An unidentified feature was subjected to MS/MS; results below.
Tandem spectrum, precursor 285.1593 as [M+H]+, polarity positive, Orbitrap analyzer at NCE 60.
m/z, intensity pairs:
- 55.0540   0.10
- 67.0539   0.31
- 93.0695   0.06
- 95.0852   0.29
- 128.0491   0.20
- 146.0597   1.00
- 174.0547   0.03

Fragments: 128.0491 C9H6N+, 95.0852 C7H11+, 93.0695 C7H9+, 67.0539 C5H7+, 55.0540 C4H7+
Formula: C17H20N2O2
Rdbe: 9
Groups: amide, alcohol, benzene ring, pyridine
Smiles: N(CC1(O)CCCCC1)C(=O)c1ccc2ccccc2n1
